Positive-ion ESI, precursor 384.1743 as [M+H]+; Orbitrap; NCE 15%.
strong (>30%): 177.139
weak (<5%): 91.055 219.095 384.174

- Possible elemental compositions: C19H19F2N7 (+0.1 ppm), C21H25N3O2S (+0.7 ppm), C13H21N9O5 (+1.2 ppm), C18H29ClF3NS (+2.3 ppm), C16H26ClN7S (+3.0 ppm); 40 CHNOPSFCl formulas within 5 ppm
- Give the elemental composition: C21H25N3O2S
- State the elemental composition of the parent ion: C21H26N3O2S+
- Give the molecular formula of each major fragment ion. 177.139 C11H17N2+
- Double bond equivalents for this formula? 11
- Functional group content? ester; tertiary amine; aniline nitrogen; benzene ring; piperazine
- Name: 4-[(4-Benzyl-piperazine-1-carbothioyl)-amino]-benzoic acid ethyl ester
- Structure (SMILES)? CCOC(=O)c1ccc(NC(=S)N2CCN(Cc3ccccc3)CC2)cc1
